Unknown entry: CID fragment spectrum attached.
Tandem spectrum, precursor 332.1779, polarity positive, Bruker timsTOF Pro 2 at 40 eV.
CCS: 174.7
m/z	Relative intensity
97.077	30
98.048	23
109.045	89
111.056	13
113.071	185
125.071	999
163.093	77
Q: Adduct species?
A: [M+H]+
Q: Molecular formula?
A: C18H22FN3O2
Q: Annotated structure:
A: COc1nn(C)cc1CNC(=O)C1(c2cccc(F)c2)CCCC1
Q: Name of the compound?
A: 1-(3-fluorophenyl)-N-[(3-methoxy-1-methyl-1H-pyrazol-4-yl)methyl]cyclopentane-1-carboxamide
